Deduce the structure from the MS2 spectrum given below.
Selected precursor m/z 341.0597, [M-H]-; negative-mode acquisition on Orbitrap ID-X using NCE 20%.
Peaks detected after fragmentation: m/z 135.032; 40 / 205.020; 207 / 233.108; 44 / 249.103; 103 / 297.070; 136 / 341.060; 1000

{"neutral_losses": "CO2 (carbon dioxide) to 297.070", "formula": "C17H14N2O4S", "rdbe": "12", "smiles": "Cc1cc(S(=O)(=O)Nc2cccc(C(=O)O)c2)c2ncccc2c1"}
